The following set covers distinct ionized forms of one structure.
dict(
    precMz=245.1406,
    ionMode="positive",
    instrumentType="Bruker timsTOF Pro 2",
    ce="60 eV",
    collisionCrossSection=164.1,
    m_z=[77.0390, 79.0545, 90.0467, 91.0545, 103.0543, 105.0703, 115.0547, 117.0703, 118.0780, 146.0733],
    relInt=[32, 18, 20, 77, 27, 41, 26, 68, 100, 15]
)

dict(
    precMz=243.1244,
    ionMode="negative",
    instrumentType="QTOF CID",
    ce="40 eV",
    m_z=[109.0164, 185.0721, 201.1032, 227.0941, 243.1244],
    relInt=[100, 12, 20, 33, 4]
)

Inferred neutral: 244.1333 from 245.1406 as [M+H]+, 244.1317 from 243.1244 as [M-H]-
1. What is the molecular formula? C13H16N4O
2. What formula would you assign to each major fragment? from the [M-H]- precursor, 227.0941 C12H11N4O-; 109.0164 C3HN4O-
3. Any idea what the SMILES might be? CC(C)(C)c1ccc(C(=O)Nc2nnc[nH]2)cc1
4. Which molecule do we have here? 4-tert-butyl-N-(4H-1,2,4-triazol-3-yl)benzamide
